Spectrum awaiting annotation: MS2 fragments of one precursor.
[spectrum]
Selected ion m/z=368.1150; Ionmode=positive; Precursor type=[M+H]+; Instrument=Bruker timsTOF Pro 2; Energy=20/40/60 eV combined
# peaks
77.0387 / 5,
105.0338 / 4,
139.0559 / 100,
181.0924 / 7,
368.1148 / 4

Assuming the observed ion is [M+H]+, M is 368.1150 - 1.0073 = 367.1077 Da.
Taking C18H22FNO2S2 from the 107 candidates at 10 ppm (+0.3 ppm error, RDBE 8).
Interpretation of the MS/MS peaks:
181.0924 C10H15NS+, loss of C8H8FO2S
139.0559 C8H8FO+, loss of C10H15NOS2
105.0338 C7H5O+, loss of C11H18FNOS2
77.0387 C6H5+, loss of C12H18FNO2S2; phenyl
Fragment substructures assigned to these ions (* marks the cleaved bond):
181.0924 *Cc1csc(C2CCCCC2)n1
139.0559 *Cc1ccc(OC)c(F)c1
105.0338 *c1ccc(OC)c(*)c1
Everything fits COc1ccc(CS(=O)Cc2csc(C3CCCCC3)n2)cc1F, a C18H22FNO2S2 molecule.
